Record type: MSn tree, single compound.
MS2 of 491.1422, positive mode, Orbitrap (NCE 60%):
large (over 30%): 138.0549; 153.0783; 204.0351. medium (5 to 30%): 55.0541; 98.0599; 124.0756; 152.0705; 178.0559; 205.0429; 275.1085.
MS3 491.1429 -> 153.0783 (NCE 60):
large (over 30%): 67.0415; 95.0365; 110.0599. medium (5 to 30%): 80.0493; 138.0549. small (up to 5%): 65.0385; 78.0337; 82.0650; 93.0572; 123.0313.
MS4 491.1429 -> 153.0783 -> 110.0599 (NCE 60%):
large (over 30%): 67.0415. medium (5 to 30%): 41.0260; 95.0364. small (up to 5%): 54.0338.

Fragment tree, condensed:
C22H27N4O5S2+ -(C14H16N3O3S2)-> C8H11NO2+ -(C2H3O)-> C6H8NO+
Ion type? [M+H]+
Deduce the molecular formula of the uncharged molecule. C22H26N4O5S2
Translate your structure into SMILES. COc1ccc(NS(=O)(=O)c2cc(-c3nc(C)c(C(=O)N4CCCC4)s3)n(C)c2)c(OC)c1
